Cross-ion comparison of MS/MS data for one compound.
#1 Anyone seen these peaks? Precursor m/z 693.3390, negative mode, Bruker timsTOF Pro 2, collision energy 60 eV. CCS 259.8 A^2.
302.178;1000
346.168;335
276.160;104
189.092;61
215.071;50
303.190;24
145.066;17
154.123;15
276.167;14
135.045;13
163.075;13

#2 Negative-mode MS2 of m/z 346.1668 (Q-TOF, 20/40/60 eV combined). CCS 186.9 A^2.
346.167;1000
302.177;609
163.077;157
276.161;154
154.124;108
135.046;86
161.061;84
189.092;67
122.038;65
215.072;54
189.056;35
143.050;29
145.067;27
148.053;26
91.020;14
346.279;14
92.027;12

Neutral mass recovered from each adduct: 347.1731 from 693.3390 as [2M-H]-; 347.1741 from 346.1668 as [M-H]-.
Formula: C19H25NO5
Fragments: from the [M-H]- precursor, 302.177 C18H24NO3-, 276.161 C16H22NO3-, 163.077 C10H11O2-, 154.124 C9H16NO-, 135.046 C8H7O2-
Smiles: CC(C)(C)CN1C(=O)CCC(C(=O)O)C1c1cccc2c1OCCO2
Name: 2-(2,3-dihydro-1,4-benzodioxin-5-yl)-1-(2,2-dimethylpropyl)-6-oxopiperidine-3-carboxylic acid
